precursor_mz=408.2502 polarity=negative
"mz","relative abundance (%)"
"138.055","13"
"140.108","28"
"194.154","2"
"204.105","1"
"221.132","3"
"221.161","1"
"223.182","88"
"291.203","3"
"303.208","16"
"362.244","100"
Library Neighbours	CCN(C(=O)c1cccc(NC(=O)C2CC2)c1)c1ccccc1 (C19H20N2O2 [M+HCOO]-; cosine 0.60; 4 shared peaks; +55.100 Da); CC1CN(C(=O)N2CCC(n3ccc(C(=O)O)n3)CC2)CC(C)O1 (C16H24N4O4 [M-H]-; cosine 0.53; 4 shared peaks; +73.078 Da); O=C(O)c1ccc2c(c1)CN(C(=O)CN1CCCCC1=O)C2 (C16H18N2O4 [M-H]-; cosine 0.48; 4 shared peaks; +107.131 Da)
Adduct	[M+HCOO]-
Neutral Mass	363.2522
Candidate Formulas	C20H33N3O3 (-0.5 ppm), C15H34ClN7O (+1.8 ppm), C18H30FN7 (-7.4 ppm), C20H33F4N (-8.0 ppm); 17 CHNOPSFCl formulas within 10 ppm
Formula	C20H33N3O3
Neutral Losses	CH2O2 (formic acid from the adduct) to 362.244
Groups	amide; lactam; pyrrolidine
Smiles	CC1CN(C(=O)C2CCNC(=O)CC2)CC1NC(=O)CC1CCCCC1
Instrument	Bruker timsTOF Pro 2
Collision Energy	40 eV
Ccs	206.5
